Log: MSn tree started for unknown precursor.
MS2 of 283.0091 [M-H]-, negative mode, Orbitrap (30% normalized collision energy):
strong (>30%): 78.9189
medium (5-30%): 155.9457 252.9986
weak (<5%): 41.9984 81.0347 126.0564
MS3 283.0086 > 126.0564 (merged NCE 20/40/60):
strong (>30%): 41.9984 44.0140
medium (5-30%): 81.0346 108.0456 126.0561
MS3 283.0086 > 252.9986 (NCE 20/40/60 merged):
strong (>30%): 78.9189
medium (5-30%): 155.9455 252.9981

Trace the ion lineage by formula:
C11H12BrN2O2- -(C5H4BrN)-> C6H8NO2-
C11H12BrN2O2- -(CH2O)-> C10H10BrN2O-
Formula: C11H13BrN2O2
Smiles: O=C(NC1(CCO)CC1)c1ccncc1Br
